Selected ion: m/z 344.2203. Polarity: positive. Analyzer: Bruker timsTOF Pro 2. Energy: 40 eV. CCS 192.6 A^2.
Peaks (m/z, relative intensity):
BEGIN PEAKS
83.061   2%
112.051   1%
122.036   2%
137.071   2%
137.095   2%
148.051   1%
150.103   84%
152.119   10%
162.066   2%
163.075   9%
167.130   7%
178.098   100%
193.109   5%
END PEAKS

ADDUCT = [M+H]+
NEUTRAL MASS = 343.2121
PRECURSOR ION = C17H26N7O+
FRAGMENTS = 178.098 C9H12N3O+; 152.119 C8H14N3+; 150.103 C8H12N3+
FORMULA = C17H25N7O
SMILES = CCc1nc2n(n1)CCCC2NC(=O)Nc1cnc(C(C)(C)C)nc1
